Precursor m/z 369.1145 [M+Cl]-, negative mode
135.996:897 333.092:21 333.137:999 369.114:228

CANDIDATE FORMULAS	C10H25Cl2FN6O (0.0 ppm), C13H20F2N4O4 (-0.5 ppm), C9H25ClFN6O2P (+0.5 ppm), C18H23ClN2O2 (+0.9 ppm), C17H23N2O3P (+1.4 ppm); 27 CHNOPSFCl formulas within 5 ppm
FORMULA	C18H23ClN2O2
FRAGMENTS	333.137 C18H22ClN2O2-, 135.996 C7H3ClN-
NEUTRAL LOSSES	ClH (hydrogen chloride) to 333.137
SMILES	CCC(CC)C1CC(NC(=O)c2ccc(C#N)c(Cl)c2)CCO1
INSTRUMENT	Orbitrap ID-X, MSn scans merged into one pseudo-MS2
COLLISION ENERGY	stepped or merged NCE 15/20/40/60
